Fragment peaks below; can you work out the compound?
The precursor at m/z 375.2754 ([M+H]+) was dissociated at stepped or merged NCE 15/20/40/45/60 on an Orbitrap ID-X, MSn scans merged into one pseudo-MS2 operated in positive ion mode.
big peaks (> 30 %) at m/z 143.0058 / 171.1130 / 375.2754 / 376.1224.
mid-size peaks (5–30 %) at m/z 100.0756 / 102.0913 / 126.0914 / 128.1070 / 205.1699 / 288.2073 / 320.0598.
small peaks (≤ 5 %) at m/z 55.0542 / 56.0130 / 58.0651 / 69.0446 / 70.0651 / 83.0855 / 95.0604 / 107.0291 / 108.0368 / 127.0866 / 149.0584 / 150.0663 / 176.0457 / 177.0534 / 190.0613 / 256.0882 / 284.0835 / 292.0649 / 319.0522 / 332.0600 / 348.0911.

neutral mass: 374.2682
precursor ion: C21H35N4O2+
fragments: 288.2073 C17H26N3O+; 205.1699 C13H21N2+; 128.1070 C7H14NO+; 126.0914 C7H12NO+; 100.0756 C5H10NO+
neutral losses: C4H9NO (morpholine) to 288.2073
diagnostic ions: 100.0756 = methylene-morpholinium
formula: C21H34N4O2
rdbe: 7
groups: tertiary amine, nitrile, morpholine
smiles: CCCCC1CCC(c2nc(C#N)c(NCCCN3CCOCC3)o2)CC1
